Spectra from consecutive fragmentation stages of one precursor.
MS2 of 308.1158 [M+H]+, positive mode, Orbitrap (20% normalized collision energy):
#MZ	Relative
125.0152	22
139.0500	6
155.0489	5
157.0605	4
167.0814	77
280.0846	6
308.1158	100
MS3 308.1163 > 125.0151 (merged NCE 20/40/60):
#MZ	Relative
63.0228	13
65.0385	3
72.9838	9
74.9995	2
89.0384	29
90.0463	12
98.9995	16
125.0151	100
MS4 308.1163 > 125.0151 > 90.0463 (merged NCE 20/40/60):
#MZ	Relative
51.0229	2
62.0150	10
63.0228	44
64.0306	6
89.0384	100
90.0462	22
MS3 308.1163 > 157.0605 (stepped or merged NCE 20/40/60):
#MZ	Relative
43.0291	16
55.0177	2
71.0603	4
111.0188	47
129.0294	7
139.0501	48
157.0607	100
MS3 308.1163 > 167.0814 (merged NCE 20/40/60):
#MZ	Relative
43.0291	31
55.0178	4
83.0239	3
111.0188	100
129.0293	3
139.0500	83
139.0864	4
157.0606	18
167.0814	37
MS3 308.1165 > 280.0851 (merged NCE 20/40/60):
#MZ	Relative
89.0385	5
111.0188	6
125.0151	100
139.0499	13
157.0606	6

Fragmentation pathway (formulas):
C15H19ClN3O2+ -(C8H13N3O2)-> C7H6Cl+ -(Cl)-> C7H6+
C15H19ClN3O2+ -(C7H8ClN)-> C8H11N2O2+
C15H19ClN3O2+ -(C2H4)-> C13H15ClN3O2+
Identify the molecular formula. C15H18ClN3O2
Annotated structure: CCOc1nn(CC)cc1C(=O)NCc1ccc(Cl)cc1
